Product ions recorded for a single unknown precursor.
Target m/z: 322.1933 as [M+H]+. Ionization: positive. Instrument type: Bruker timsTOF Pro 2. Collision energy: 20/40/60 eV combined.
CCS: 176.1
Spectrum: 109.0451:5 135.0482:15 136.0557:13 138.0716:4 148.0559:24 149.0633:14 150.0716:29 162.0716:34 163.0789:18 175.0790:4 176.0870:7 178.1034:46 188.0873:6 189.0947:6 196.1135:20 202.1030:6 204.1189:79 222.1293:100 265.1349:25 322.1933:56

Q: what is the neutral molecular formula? C17H24FN3O2
Please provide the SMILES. C=CCNC(=O)NC(C)c1cc(F)ccc1N1CCC(O)CC1
